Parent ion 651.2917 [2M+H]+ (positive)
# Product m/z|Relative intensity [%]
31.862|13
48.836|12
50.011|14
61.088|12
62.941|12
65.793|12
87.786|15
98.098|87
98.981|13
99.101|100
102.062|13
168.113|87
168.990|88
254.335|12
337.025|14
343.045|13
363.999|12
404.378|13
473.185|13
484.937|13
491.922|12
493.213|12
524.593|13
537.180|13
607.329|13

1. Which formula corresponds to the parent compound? C18H19N3O3
2. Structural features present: amide, benzene ring, furan
3. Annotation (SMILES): O=C(Cc1coc2ccccc12)N1CCCCCC1c1ncon1
4. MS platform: Bruker timsTOF Pro 2
5. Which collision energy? 60 eV
6. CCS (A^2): 230.5
